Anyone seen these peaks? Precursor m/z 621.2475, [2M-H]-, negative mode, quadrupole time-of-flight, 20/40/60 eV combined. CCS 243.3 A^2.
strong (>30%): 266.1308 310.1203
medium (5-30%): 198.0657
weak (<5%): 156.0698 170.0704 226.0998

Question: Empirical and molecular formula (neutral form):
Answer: C17H17N3O3
Question: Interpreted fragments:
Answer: 310.1203 C17H16N3O3-, 266.1308 C16H16N3O-, 198.0657 C11H8N3O-
Question: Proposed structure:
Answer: O=C(O)c1ccn(-c2cccc(CNC(=O)C3CC34CC4)c2)n1
